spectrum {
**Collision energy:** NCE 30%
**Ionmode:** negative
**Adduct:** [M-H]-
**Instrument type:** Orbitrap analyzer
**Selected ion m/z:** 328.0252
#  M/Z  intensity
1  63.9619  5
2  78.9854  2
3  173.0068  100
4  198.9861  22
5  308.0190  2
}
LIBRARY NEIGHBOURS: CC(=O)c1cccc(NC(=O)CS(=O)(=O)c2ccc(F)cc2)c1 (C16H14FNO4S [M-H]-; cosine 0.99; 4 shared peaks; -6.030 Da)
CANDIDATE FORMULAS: C15H3F4N5 (+0.1 ppm), C10H9F2N7S2 (-1.3 ppm), C14H10F3NO3S (-2.7 ppm); 47 CHNOPSFCl formulas within 5 ppm
FORMULA: C14H10F3NO3S
SMILES: O=C(CS(=O)(=O)c1ccc(F)cc1)Nc1ccc(F)cc1F
